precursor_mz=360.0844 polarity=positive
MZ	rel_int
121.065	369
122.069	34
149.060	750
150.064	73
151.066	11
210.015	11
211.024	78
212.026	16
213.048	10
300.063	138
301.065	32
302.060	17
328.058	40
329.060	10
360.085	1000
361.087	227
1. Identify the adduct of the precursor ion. [M+H]+
2. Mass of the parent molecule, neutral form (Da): 359.0762
3. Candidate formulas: C8H17F4N3O6S (-0.8 ppm), C17H17N3O2S2 (+2.5 ppm), C22H17NS2 (-8.7 ppm); 118 CHNOPSFCl formulas within 10 ppm
4. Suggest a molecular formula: C17H17N3O2S2
5. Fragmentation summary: 328.058 C16H14N3OS2+; 300.063 C15H14N3S2+; 149.060 C9H9O2+; 121.065 C8H9O+
6. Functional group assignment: ester, methoxy, thioether, benzene ring, thiophene
7. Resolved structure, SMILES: CCn1c(SC(C(=O)OC)c2ccccc2)nnc1-c1cccs1
8. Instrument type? Bruker timsTOF Pro 2
9. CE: 20 eV
10. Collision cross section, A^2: 175.9
